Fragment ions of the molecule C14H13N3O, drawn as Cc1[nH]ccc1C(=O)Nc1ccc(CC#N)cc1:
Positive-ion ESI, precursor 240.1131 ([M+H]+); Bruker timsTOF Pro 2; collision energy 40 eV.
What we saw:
<pre>
  108.0446|100 "C6H6NO+"
  82.0654|11 "C5H8N+"
  80.0497|9 "C5H6N+"
  131.0611|4 "C8H7N2+"
  104.0491|3 "C7H6N+"
  93.0565|3 "C6H7N+"
  116.0486|2 "C8H6N+"
</pre>
CCS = 161.2
